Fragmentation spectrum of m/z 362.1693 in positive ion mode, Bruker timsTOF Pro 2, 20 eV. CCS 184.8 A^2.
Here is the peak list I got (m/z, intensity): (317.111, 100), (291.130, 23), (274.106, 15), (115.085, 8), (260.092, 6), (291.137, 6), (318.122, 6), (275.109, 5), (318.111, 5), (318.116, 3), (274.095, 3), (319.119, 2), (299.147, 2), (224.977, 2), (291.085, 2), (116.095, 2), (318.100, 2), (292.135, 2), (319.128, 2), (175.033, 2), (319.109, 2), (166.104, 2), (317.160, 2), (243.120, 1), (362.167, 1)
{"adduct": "[M+NH4]+", "formula": "C16H19F3N2O3", "smiles": "CC1CCC(C(N)=O)CN1C(=O)Cc1ccc(OC(F)(F)F)cc1", "name": "6-methyl-1-{2-[4-(trifluoromethoxy)phenyl]acetyl}piperidine-3-carboxamide"}
